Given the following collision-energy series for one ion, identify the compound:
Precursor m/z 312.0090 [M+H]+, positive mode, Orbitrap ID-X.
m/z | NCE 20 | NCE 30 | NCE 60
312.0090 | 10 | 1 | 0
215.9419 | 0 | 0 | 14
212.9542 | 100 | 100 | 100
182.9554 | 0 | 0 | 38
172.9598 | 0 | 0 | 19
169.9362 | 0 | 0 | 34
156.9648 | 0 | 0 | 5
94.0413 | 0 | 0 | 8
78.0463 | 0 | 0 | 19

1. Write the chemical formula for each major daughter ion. 212.9542 C8H6BrO2+; 172.9598 C6H6BrO+; 169.9362 C6H3BrO+; 78.0463 C6H6+
2. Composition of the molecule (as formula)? C10H10BrN5O2
3. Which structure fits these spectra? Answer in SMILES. COc1ccc(Br)cc1C(=O)Nc1nnn(C)n1
